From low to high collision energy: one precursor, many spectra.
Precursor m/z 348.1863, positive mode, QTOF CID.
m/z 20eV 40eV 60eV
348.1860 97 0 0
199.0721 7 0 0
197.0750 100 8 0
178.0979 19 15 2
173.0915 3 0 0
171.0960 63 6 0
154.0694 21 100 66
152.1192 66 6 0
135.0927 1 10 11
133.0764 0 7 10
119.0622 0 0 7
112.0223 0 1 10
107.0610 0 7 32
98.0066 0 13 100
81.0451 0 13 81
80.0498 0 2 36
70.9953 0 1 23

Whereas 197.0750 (C9H13N2OS+) is the most intense fragment under gentle conditions, 98.0066 (C4H4NS+) prevails under harsh ones.
Which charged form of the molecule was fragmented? [M+H]+
Q: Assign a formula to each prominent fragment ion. 197.0750 C9H13N2OS+, 178.0979 C9H12N3O+, 171.0960 C8H15N2S+, 154.0694 C8H12NS+, 152.1192 C8H14N3+, 135.0927 C8H11N2+, 107.0610 C6H7N2+, 98.0066 C4H4NS+
Q: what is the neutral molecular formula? C17H25N5OS
Proposed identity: N-[(2-tert-butyl-1,3-thiazol-4-yl)methyl]-2-(1H-pyrazol-4-yl)piperidine-1-carboxamide
What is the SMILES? CC(C)(C)c1nc(CNC(=O)N2CCCCC2c2cn[nH]c2)cs1
